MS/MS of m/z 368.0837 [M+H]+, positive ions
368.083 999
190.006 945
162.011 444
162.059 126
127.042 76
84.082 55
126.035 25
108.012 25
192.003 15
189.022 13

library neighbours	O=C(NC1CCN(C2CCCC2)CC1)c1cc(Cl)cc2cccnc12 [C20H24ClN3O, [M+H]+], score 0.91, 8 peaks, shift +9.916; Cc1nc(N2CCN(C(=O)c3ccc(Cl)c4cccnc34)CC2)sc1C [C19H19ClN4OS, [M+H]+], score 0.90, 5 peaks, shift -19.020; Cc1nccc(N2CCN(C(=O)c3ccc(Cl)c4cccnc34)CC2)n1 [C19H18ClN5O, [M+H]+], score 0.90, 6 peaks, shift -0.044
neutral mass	367.0757
formula	C16H18ClN3O3S
fragments	162.059 C6H12NO2S+; 84.082 C5H10N+
smiles	CS(=O)(=O)N1CCCC1CNC(=O)c1cc(Cl)cc2cccnc12
instrument	Bruker timsTOF Pro 2
collision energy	stepped 20/40/60 eV
ccs	179.7
